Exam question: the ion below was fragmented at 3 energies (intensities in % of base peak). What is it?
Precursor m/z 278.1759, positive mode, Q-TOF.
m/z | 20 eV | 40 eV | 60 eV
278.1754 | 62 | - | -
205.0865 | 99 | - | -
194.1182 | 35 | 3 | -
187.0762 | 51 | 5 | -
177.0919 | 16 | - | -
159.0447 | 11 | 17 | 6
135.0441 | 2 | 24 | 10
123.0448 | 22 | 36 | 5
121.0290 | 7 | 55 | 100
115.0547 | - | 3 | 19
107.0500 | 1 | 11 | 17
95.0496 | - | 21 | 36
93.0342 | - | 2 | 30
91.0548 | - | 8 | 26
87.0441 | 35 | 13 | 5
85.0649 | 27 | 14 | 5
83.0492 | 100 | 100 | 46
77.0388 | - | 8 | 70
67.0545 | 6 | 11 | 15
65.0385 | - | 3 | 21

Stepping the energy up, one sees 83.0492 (C5H7O+) lose its lead to 121.0290 (C7H5O2+).
{"adduct": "[M+H]+", "formula": "C16H23NO3", "smiles": "CCC(C)NC(=O)c1ccccc1OCC1CCCO1", "name": "N-(butan-2-yl)-2-[(oxolan-2-yl)methoxy]benzamide"}
